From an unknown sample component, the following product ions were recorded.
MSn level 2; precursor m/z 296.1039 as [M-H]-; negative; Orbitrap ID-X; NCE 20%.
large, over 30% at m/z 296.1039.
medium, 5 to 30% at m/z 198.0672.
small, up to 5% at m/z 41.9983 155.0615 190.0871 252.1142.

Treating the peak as [M-H]- leaves a neutral of 296.1039 + 1.0073 = 297.1112 Da.
Neutral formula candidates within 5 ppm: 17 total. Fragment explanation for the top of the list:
C16H15N3O3 -0.6 ppm, 100%
C8H17ClFN7O2 -1.5 ppm, 100%
C10H16N7O2P +2.9 ppm, 100%
C9H21ClN5O2P -3.2 ppm, 100%
Tie-break: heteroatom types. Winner C16H15N3O3 (-0.6 ppm, RDBE 11); runner-up C10H16N7O2P needs more element kinds.
Observed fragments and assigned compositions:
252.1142 C15H14N3O-, loss of carbon dioxide (CO2)
198.0672 C11H8N3O-, loss of C5H6O2
Pretty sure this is O=C(NCC1(C(=O)O)CC1)c1ccc(-c2ccccn2)nc1 - formula checks out as C16H15N3O3.
